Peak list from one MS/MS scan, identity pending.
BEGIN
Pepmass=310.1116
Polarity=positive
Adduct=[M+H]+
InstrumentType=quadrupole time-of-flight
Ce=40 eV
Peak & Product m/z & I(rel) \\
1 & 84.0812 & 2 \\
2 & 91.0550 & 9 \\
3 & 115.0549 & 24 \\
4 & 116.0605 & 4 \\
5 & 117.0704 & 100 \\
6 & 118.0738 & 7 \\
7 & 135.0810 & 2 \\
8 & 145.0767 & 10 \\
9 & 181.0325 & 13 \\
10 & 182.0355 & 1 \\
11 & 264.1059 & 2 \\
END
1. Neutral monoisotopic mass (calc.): 309.1035
2. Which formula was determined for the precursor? C15H20NO4S+
3. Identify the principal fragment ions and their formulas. 181.0325 C9H9O2S+; 117.0704 C9H9+; 115.0549 C9H7+
4. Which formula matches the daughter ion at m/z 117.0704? C9H9+
5. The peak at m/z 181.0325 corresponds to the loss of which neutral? C6H11NO2
6. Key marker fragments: 91.0550 = benzyl/tropylium
7. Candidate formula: C15H19NO4S
8. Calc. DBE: 7
9. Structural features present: carboxylic acid, sulfonamide, benzene ring, pyrrolidine
10. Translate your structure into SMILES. C1(C(=O)O)C(C)CCN1S(=O)(=O)c1ccc2c(c1)CCC2
